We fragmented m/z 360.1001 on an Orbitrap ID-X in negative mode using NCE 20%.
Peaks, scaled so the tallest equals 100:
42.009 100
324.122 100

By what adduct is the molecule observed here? [M+Cl]-
Neutral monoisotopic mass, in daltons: 325.1306
Possible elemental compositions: C14H20ClN5O2 (+0.4 ppm), C11H20F5NO4 (-1.7 ppm), C9H21Cl2N9 (+3.1 ppm), C10H18F3N7S (+3.2 ppm), C9H20ClF4N5O (+4.5 ppm); 24 CHNOPSFCl formulas within 5 ppm
What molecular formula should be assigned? C14H20ClN5O2
What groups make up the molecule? methoxy, benzene ring, aryl chloride
SMILES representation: n1(CCCC)nnnc1NCc1cc(Cl)c(OC)c(OC)c1
